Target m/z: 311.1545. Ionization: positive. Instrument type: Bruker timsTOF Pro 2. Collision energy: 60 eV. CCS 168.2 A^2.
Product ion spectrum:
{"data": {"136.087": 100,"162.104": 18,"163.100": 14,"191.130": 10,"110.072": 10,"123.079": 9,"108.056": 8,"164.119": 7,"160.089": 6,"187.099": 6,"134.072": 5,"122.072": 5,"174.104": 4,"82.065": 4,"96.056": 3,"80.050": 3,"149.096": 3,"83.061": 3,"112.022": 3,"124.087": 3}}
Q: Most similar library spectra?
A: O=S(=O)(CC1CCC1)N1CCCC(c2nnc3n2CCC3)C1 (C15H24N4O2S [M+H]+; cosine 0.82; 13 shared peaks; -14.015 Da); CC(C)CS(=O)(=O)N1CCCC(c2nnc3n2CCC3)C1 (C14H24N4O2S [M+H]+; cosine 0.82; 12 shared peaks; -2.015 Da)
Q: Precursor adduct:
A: [M+H]+
Q: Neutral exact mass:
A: 310.1463
Q: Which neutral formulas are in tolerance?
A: C15H28Cl2O2 (+1.9 ppm), C14H22N4O2S (+2.8 ppm), C9H20F2N8S (-8.9 ppm); 28 CHNOPSFCl formulas within 10 ppm
Q: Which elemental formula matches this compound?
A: C14H22N4O2S
Q: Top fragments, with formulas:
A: 191.130 C10H15N4+, 164.119 C9H14N3+, 162.104 C9H12N3+, 160.089 C9H10N3+, 136.087 C7H10N3+, 134.072 C7H8N3+, 110.072 C5H8N3+, 108.056 C5H6N3+
Q: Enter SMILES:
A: CC1(S(=O)(=O)N2CCCC(c3n[nH]c(C4CC4)n3)C2)CC1
